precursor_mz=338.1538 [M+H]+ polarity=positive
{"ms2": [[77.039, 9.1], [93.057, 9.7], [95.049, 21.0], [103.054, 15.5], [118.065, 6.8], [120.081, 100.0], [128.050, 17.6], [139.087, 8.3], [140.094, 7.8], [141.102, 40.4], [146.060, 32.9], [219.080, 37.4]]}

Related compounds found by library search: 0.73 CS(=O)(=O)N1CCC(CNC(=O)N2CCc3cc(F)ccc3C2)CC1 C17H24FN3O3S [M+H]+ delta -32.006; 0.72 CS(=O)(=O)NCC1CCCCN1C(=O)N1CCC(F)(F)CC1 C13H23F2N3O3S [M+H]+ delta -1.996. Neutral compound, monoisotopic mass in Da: 337.1460. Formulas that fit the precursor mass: C16H23N3O3S (+1.5 ppm), C11H24ClN7OS (+4.1 ppm), C17H16FN7 (+4.2 ppm), C13H21F2N3O5 (+4.7 ppm); 24 CHNOPSFCl formulas within 5 ppm. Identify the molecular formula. C16H23N3O3S. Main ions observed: 219.080 C8H15N2O3S+, 146.060 C9H8NO+, 141.102 C7H13N2O+, 128.050 C9H6N+, 120.081 C8H10N+, 103.054 C8H7+, 95.049 C6H7O+, 93.057 C6H7N+. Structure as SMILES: CS(=O)(=O)NCC1CCCCN1C(=O)N1CCc2ccccc21. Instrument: Orbitrap ID-X, MSn scans merged into one pseudo-MS2. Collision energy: NCE 15/20/30/40/60 merged.
